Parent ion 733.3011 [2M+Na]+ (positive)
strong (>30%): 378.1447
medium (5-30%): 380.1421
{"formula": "C18H26ClNO4", "rdbe": "6", "instrument": "Bruker timsTOF Pro 2", "collision_energy": "40 eV", "ccs": "271.0"}
